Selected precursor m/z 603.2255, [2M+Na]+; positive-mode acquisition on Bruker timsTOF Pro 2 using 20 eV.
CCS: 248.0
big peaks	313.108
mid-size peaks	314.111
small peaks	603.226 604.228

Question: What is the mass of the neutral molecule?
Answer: 290.1179
Question: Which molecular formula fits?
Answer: C14H15FN4O2
